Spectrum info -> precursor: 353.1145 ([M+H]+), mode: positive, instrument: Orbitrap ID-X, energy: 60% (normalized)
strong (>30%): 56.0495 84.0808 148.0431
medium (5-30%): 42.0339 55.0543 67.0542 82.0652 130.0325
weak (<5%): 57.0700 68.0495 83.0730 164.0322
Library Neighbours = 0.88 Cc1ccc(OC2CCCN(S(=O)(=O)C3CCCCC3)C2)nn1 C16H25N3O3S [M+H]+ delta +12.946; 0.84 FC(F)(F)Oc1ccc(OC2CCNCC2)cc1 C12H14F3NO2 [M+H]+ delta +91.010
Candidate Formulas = C22H15F3O (-0.8 ppm), C14H19F3N2O3S (+1.1 ppm), C17H21FN2OS2 (-2.0 ppm); 52 CHNOPSFCl formulas within 5 ppm
Formula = C14H19F3N2O3S
Rdbe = 5
Smiles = CC(C)S(=O)(=O)N1CCC(COc2cccc(C(F)(F)F)n2)C1
